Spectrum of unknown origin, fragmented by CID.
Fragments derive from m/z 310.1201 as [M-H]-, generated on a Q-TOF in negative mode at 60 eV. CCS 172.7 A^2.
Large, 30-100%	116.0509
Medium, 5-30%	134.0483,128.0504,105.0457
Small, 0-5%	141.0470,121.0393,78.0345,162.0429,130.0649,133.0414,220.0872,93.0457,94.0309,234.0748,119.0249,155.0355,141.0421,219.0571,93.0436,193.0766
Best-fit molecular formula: C17H17N3O3. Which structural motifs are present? ester, amide, methoxy, benzene ring, indole. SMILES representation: COC(=O)c1[nH]c(C)cc1NC(=O)Cc1c[nH]c2ccccc12.
